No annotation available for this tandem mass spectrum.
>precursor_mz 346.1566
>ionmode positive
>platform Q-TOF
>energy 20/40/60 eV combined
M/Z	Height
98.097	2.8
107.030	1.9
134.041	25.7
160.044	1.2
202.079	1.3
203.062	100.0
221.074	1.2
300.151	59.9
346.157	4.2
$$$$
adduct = [M+H]+
formula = C18H20FN3O3
smiles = Fc1ccc(-c2cc(C(=O)NC3(C(=O)O)CCCCC3)nn2C)cc1
